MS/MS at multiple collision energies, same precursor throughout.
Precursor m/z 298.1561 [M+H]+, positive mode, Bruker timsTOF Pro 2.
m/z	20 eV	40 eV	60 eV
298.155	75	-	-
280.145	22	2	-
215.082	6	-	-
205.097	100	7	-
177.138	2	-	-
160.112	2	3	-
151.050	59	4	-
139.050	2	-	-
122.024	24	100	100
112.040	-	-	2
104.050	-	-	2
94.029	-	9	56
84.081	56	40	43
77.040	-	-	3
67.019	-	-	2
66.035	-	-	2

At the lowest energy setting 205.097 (C11H13N2O2+) is the base peak; at the highest, 122.024 (C6H4NO2+) is.
What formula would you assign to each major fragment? 280.145 C17H18N3O+; 205.097 C11H13N2O2+; 151.050 C7H7N2O2+; 122.024 C6H4NO2+; 94.029 C5H4NO+; 84.081 C5H10N+
Which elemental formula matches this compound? C17H19N3O2
Suggested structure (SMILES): O=C(c1cccnc1O)N1CCCC(Nc2ccccc2)C1
